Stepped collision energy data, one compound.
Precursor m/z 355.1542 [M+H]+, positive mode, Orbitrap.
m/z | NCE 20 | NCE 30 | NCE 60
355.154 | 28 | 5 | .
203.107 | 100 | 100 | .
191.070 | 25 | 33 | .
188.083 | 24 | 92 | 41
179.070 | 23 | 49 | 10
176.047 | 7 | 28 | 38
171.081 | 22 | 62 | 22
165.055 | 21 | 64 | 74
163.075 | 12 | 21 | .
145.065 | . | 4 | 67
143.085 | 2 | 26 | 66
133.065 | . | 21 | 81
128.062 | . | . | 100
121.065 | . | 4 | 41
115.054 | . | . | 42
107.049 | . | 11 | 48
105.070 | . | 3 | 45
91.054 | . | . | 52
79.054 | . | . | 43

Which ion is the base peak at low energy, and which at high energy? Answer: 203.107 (C13H15O2+) and 128.062 (C10H8+), respectively.
{"fragments": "203.107 C13H15O2+, 191.070 C11H11O3+, 188.083 C12H12O2+, 179.070 C10H11O3+, 176.047 C10H8O3+, 171.081 C12H11O+, 165.055 C9H9O3+, 163.075 C10H11O2+", "formula": "C21H22O5", "smiles": "CC=Cc1cc(OC)c2c(c1)C(C)C(c1cc(OC)c3c(c1)OCO3)O2"}
